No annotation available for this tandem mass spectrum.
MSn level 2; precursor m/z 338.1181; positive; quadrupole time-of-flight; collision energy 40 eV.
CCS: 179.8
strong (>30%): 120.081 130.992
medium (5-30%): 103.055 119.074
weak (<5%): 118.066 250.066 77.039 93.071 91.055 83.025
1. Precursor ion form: [M+H]+
2. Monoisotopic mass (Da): 337.1096
3. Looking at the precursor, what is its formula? C15H20N3O4S+
4. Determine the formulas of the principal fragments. 130.992 C3H3N2O2S+, 120.081 C8H10N+, 119.074 C8H9N+, 118.066 C8H8N+, 103.055 C8H7+
5. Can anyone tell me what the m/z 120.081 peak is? C8H10N+
6. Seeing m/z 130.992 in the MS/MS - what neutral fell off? C12H17NO2
7. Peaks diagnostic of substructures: 120.081 = phenylalanine immonium
8. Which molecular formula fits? C15H19N3O4S
9. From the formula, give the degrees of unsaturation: 8
10. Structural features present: carboxylic acid, sulfonamide, benzene ring, pyrazole
11. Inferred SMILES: CC(C)n1cc(S(=O)(=O)NC(Cc2ccccc2)C(=O)O)cn1
